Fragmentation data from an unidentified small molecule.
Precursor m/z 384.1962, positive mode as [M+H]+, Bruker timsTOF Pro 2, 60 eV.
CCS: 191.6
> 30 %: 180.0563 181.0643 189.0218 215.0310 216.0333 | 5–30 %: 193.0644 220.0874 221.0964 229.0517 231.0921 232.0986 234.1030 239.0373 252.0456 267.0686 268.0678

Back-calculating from [M+H]+, 384.1962 - 1.0073 yields a neutral mass of 383.1889 Da.
Mass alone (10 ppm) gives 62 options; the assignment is C21H26ClN5, error +3.3 ppm, RDBE 11.
Interpreting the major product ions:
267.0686 C16H12ClN2+, loss of C5H15N3
252.0456 C15H9ClN2+, loss of C6H18N3
239.0373 C14H8ClN2+, loss of C7H19N3
232.0986 C16H12N2+, loss of C5H15ClN3
220.0874 C14H10N3+, loss of C7H17ClN2
216.0333 C11H7ClN3+, loss of C10H20N2
189.0218 C10H6ClN2+, loss of C11H21N3
181.0643 C11H7N3+, loss of C10H20ClN2
180.0563 C11H6N3+, loss of C10H21ClN2
Fragment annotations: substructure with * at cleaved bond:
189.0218 *c1c(C#N)cnc2c(Cl)cccc12
What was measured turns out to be CC1CN(c2c(C#N)cnc3c(Cl)cccc23)CCC1N1CCN(C)CC1, i.e. C21H26ClN5.
